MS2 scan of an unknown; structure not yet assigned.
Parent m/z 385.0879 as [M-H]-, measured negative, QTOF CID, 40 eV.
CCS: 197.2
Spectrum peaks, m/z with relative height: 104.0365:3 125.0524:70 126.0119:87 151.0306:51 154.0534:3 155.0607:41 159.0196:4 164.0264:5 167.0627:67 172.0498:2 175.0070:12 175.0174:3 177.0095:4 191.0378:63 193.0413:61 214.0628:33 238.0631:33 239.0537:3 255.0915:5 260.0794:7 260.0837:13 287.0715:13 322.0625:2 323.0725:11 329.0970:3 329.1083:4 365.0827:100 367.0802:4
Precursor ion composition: C19H15ClFN4O2-
Which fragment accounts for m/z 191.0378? C10H8ClN2-
Losses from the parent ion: FH (hydrogen fluoride) to 365.0827
What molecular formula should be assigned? C19H16ClFN4O2
Propose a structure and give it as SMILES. CC(=O)Nc1ccc(F)c(NC(=O)c2cnn(-c3ccccc3Cl)c2C)c1
